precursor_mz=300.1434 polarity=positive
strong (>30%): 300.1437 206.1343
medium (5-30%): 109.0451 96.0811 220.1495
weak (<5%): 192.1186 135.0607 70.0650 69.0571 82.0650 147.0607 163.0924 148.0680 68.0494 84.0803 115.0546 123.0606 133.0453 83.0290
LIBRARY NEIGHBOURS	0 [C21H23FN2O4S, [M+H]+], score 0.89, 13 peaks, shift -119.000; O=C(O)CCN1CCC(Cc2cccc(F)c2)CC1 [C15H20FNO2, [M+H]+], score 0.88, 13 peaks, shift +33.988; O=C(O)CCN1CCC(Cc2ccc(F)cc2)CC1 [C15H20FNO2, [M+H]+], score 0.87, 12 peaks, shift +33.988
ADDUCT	[M+H]+
FORMULA	C15H22FNO2S
RDBE	5
SMILES	CS(=O)(=O)CCN1CCC(Cc2cccc(F)c2)CC1
INSTRUMENT	Bruker timsTOF Pro 2
COLLISION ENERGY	stepped 20/40/60 eV
CCS	173.0
